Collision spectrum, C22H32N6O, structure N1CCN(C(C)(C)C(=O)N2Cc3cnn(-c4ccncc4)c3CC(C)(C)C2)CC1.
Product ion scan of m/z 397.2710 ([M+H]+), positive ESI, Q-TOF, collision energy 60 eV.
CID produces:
-----
70.0649 (3) [C4H8N+]
84.0809 (17) [C5H10N+]
85.0762 (4) [C4H9N2+]
98.0966 (6) [C6H12N+]
127.1234 (100) [C7H15N2+]
-----
